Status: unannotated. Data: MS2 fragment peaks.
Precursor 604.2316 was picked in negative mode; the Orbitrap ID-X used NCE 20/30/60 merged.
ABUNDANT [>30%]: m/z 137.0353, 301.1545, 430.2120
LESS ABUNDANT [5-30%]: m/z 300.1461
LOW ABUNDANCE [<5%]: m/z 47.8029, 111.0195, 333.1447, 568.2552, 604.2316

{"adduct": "[M+Cl]-", "formula": "C32H35N5O5", "smiles": "COc1ccc(C2(CNC(=O)C(Cc3c[nH]c4ccccc34)NC(=O)Nc3ccc([N+](=O)[O-])cc3)CCCCC2)cc1", "name": "ML-18"}
